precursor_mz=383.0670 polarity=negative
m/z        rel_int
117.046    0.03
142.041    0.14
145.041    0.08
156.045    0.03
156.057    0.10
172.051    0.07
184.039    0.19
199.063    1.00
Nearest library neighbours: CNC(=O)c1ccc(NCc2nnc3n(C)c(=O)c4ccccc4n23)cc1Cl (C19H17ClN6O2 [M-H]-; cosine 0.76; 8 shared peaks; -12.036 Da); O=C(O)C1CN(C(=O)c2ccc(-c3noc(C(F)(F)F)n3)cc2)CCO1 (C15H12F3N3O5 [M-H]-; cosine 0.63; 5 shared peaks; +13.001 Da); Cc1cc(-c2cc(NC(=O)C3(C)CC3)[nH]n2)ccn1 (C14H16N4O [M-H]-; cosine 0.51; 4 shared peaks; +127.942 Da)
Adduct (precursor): [M-H]-
Neutral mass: 384.0738
MolecularFormula: C17H13ClN6O3
Output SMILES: Cn1c(=O)c2ccccc2n2c(CNc3ccc(Cl)c([N+](=O)[O-])c3)nnc12
Instrument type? Bruker timsTOF Pro 2
CE: 40 eV
Collision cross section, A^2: 186.5
